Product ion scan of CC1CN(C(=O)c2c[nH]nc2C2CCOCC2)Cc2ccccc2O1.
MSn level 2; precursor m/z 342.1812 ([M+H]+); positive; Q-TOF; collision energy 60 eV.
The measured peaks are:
133.077 999
118.053 401
116.050 218
106.066 831
80.051 221
79.055 231
77.040 300
